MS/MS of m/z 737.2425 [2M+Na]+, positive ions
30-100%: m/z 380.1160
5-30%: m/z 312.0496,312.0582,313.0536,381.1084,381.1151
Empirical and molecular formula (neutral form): C17H19N5O2S. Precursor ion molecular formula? C34H38N10NaO4S2+. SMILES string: Cc1cn2c(=O)c(C(=O)Nc3cc(C)n(C(C)C4CC4)n3)cnc2s1. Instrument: Bruker timsTOF Pro 2. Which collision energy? 60 eV. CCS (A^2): 278.2.
